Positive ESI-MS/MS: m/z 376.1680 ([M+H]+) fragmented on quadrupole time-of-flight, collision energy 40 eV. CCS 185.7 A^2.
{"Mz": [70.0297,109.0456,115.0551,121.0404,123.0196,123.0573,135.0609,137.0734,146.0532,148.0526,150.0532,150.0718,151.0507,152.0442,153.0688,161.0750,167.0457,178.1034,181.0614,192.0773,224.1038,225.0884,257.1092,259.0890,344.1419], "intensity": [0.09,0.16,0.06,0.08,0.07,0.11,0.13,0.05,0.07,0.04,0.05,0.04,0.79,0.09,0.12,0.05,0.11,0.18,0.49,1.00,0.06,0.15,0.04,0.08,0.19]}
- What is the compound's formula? C19H22FN3O4
- SMILES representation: O1CCN(C(=O)c2ccc(=O)n(CCOC)n2)C(C)C1c1cccc(F)c1
